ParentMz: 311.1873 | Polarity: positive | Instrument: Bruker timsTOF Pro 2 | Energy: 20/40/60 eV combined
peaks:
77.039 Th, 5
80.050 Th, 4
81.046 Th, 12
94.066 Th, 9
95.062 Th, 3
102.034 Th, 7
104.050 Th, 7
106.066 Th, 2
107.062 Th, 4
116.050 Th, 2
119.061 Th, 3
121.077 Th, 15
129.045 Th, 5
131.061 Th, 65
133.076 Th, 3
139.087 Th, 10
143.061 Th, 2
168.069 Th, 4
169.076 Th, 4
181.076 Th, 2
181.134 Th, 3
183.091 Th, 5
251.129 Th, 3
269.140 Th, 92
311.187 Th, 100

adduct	[M+H]+
candidate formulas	C10H24ClFN8 (+1.2 ppm), C18H22N4O (+2.1 ppm), C13H22F4N4 (+6.3 ppm), C17H26O5 (+6.4 ppm); 24 CHNOPSFCl formulas within 10 ppm
formula	C18H22N4O
precursor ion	C18H23N4O+
neutral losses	C3H6 (propene) to 269.140
diagnostic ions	77.039 = phenyl
smiles	N1(c2ccc(C#N)cc2)CC(CO)C(c2cnn(C(C)C)c2)C1
